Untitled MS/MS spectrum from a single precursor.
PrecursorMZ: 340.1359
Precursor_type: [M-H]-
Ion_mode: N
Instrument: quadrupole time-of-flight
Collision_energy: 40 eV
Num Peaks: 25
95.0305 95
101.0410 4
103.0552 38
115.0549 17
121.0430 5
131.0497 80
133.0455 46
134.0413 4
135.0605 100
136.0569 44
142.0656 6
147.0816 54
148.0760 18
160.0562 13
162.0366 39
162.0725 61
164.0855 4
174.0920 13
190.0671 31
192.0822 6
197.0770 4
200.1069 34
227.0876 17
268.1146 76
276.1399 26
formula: C20H20FNO3
smiles: O=C(O)c1ccc(CCC(=O)N2CCCC2c2ccc(F)cc2)cc1
